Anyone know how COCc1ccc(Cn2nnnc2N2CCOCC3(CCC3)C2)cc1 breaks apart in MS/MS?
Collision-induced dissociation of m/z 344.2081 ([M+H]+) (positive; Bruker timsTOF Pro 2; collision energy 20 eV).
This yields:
+++, 30-100%: 135.0810. ++, 5-30%: 105.0702; 264.1455; 344.2081. +, 0-5%: 232.1195.
CCS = 180.3
